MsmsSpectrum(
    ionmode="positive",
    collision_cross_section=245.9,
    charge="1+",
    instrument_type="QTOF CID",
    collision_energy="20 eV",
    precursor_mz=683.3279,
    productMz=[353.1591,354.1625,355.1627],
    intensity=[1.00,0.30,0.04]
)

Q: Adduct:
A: [2M+Na]+
Q: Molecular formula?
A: C17H22N4O3
Q: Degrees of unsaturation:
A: 9
